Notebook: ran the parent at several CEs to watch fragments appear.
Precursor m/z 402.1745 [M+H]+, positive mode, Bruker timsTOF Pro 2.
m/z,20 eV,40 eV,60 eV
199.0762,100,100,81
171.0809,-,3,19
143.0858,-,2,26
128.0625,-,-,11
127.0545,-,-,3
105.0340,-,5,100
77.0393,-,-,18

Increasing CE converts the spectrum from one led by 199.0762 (C13H11O2+) to one led by 105.0340 (C7H5O+).
Fragment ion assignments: 199.0762 C13H11O2+; 171.0809 C12H11O+; 143.0858 C11H11+; 128.0625 C10H8+; 105.0340 C7H5O+; 77.0393 C6H5+
Formula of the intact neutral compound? C22H27NO4S
Give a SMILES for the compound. Cc1oc(-c2ccccc2)c(C(=O)N2CCS(=O)(=O)C3(CCCCC3)C2)c1C
So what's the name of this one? 4-(4,5-dimethyl-2-phenylfuran-3-carbonyl)-1lambda6-thia-4-azaspiro[5.5]undecane-1,1-dione
